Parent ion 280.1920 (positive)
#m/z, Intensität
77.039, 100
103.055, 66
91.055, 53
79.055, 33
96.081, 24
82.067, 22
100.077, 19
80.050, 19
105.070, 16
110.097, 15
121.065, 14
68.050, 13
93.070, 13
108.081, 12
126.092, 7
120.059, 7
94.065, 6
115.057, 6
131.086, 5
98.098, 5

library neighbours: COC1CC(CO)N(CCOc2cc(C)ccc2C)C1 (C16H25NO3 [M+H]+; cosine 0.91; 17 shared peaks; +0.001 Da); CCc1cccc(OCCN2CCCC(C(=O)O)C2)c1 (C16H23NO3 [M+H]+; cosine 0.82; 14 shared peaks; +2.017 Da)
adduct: [M+H]+
candidate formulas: C9H25N7OS (+2.1 ppm), C16H25NO3 (+4.6 ppm), C10H26N5O2P (+8.3 ppm); 9 CHNOPSFCl formulas within 10 ppm
formula: C16H25NO3
precursor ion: C16H26NO3+
fragments: 103.055 C8H7+, 96.081 C6H10N+, 91.055 C7H7+, 79.055 C6H7+, 77.039 C6H5+
diagnostic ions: 91.055 = benzyl/tropylium, 77.039 = phenyl
smiles: CCc1cccc(OCCN2CC(OC)CC2CO)c1
instrument: Bruker timsTOF Pro 2
collision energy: 60 eV
